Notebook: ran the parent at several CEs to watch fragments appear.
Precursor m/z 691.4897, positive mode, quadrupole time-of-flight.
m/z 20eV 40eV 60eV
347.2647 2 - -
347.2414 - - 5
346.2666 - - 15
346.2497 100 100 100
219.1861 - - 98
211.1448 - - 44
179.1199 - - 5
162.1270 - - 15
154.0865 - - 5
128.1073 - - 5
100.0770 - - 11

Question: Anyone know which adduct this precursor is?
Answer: [2M+H]+
Question: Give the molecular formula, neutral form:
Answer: C20H31N3O2
Question: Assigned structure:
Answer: COC1CNC(C(=O)N2CCCN(CCCc3ccccc3)CC2)C1
